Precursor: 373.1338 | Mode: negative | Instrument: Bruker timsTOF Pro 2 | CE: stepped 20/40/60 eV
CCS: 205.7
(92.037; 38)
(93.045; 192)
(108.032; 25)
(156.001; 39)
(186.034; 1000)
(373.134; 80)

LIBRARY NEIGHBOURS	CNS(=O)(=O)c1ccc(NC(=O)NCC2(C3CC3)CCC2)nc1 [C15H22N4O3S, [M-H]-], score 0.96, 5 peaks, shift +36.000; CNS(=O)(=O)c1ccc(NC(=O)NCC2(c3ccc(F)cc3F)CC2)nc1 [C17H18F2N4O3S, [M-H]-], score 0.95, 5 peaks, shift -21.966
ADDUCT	[M-H]-
CANDIDATE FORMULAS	C18H22N4O3S (-0.5 ppm), C14H26F3N2O2PS (+1.6 ppm), C12H23N8O2PS (+2.3 ppm), C15H24Cl2N6O (+5.9 ppm); 104 CHNOPSFCl formulas within 10 ppm
FORMULA	C18H22N4O3S
FRAGMENTS	186.034 C6H8N3O2S-; 156.001 C5H4N2O2S-; 93.045 C5H5N2-
GROUPS	sulfonamide, urea, benzene ring, pyridine
NAME	1-[5-(methylsulfamoyl)pyridin-2-yl]-3-(1-phenylcyclopentyl)urea
SMILES	c1(S(=O)(=O)NC)ccc(NC(=O)NC2(c3ccccc3)CCCC2)nc1
